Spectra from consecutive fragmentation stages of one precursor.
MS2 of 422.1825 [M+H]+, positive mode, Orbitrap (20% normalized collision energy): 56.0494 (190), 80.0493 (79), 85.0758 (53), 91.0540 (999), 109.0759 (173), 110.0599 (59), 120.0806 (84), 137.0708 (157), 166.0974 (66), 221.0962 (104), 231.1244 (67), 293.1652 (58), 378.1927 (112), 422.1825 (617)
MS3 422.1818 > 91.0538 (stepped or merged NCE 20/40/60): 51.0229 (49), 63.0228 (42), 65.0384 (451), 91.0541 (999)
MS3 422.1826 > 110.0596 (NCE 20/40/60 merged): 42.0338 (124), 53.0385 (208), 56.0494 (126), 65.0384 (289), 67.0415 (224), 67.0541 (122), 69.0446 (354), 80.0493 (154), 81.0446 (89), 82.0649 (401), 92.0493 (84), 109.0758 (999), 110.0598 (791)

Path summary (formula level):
C22H24N5O4+ -(C15H17N5O4)-> C7H7+
- Neutral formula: C22H23N5O4
- In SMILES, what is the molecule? O=C(NCC(=O)N1CC(n2cc(COc3ccccc3)nn2)C1)OCc1ccccc1
